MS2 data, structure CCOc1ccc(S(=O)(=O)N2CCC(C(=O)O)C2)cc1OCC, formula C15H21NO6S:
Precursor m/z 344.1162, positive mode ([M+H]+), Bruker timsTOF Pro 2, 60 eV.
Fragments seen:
strong (>30%): 79.054 91.055 125.024
medium (5-30%): 81.034 81.070 107.013 109.029 109.066
CCS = 180.2
